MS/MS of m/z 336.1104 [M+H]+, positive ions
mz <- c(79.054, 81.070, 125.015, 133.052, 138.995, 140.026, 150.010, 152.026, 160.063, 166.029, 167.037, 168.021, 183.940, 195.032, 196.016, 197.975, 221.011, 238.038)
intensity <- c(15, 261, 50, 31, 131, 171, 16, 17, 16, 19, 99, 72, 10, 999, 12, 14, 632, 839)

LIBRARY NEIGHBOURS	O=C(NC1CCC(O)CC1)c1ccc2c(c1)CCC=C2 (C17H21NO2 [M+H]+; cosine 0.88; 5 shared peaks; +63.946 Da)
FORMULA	C16H18ClN3O3
DIAGNOSTIC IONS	125.015 = chlorobenzyl
SMILES	O=C(Nc1cc(-c2cccc(Cl)c2)on1)NC1CCC(O)CC1
INSTRUMENT	Orbitrap ID-X
COLLISION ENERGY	NCE 30%
